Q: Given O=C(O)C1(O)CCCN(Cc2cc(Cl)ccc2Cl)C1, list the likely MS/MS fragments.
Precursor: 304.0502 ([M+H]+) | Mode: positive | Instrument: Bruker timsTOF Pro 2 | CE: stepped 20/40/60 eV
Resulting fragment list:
158.977|999 C7H5Cl2+
304.051|591 C13H16Cl2NO3+
123.000|166 C7H4Cl+
124.007|79 C7H5Cl+
89.039|64 C7H5+
99.000|41
CCS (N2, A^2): 163.4
